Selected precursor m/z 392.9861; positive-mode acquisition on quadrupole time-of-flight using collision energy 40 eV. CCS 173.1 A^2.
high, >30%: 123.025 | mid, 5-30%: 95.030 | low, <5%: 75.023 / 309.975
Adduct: [M+H]+
Neutral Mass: 391.9784
Formula: C14H9BrF4N2O2
Fragments: 309.975 C12H8BrFN2O2+; 123.025 C7H4FO+; 95.030 C6H4F+
Name: N-[5-bromo-2-(2,2,2-trifluoroethoxy)pyridin-3-yl]-2-fluorobenzamide
Smiles: O=C(Nc1cc(Br)cnc1OCC(F)(F)F)c1ccccc1F
